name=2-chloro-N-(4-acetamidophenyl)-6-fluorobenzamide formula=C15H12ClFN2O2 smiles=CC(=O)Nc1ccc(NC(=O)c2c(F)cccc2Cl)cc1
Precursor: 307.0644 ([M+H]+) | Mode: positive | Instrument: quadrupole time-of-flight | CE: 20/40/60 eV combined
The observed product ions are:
307.0646 = 74 (C15H13ClFN2O2+), 289.0544 = 5 (C15H11ClFN2O+), 265.0543 = 11 (C13H11ClFN2O+), 156.9860 = 100 (C7H3ClFO+), 149.0713 = 4 (C8H9N2O+), 128.9904 = 29 (C6H3ClF+), 108.9844 = 8 (C6H2Cl+), 107.0608 = 18 (C6H7N2+)
CCS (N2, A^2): 171.1
